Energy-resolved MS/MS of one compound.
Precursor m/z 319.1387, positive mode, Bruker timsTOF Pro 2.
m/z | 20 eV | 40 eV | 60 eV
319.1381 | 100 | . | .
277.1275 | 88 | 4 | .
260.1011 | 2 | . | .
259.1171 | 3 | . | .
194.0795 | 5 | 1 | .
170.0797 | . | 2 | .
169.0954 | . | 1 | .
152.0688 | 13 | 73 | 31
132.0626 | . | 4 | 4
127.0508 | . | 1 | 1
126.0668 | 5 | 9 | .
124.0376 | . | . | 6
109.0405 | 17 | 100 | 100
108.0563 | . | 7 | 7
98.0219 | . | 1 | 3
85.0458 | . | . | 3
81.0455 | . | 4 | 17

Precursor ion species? [M+H]+
Annotated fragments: 277.1275 C11H16F3N4O+, 152.0688 C6H9F3N+
Formula: C13H17F3N4O2
What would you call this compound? N-[1-acetyl-6-(trifluoromethyl)piperidin-3-yl]-2-methyl-1H-imidazole-4-carboxamide
Proposed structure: [nH]1cc(C(=O)NC2CCC(C(F)(F)F)N(C(C)=O)C2)nc1C
